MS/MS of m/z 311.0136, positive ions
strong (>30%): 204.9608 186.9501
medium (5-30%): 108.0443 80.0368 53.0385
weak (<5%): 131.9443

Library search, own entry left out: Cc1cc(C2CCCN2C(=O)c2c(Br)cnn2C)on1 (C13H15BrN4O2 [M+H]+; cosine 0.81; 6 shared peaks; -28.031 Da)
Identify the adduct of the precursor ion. [M+H]+
Deduce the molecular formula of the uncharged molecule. C11H11BrN4O2
Key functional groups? amide; furan; pyrazole; aryl bromide
Structure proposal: Cc1ccc(C=NNC(=O)c2c(Br)cnn2C)o1
MS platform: Orbitrap ID-X
Collision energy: NCE 60%
